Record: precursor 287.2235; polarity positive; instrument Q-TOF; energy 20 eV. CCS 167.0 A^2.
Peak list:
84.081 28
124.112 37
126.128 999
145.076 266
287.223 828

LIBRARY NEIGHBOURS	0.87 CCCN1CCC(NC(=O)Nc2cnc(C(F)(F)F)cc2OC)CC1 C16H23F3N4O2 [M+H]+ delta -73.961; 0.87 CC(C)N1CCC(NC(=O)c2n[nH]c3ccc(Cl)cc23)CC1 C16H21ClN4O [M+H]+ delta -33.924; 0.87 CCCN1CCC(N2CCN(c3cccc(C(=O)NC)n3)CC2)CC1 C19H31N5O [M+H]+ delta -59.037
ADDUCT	[M+H]+
NEUTRAL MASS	286.2157
FORMULA	C17H26N4
SMILES	Cc1cccn2cc(CNC3CCN(C(C)C)CC3)nc12
NAME	N-({8-methylimidazo[1,2-a]pyridin-2-yl}methyl)-1-(propan-2-yl)piperidin-4-amine
